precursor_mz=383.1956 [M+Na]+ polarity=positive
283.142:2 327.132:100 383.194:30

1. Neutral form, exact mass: 360.2049
2. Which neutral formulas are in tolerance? C17H29FN2O5 (+0.9 ppm), C20H28N2O4 (+4.1 ppm), C11H27F3N8S (+9.0 ppm); 42 CHNOPSFCl formulas within 10 ppm
3. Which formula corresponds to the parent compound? C20H28N2O4
4. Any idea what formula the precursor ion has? C20H28N2NaO4+
5. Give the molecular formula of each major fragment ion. 327.132 C16H20N2NaO4+
6. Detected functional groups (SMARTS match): amide, carbamate, benzene ring
7. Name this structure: tert-butyl N-{8-methyl-1-[(2R)-oxolane-2-carbonyl]-1,2,3,4-tetrahydroquinolin-5-yl}carbamate
8. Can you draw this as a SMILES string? C1COC(C(=O)N2CCCc3c(NC(=O)OC(C)(C)C)ccc(C)c32)C1
9. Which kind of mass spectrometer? Bruker timsTOF Pro 2
10. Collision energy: 20 eV
11. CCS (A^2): 193.4
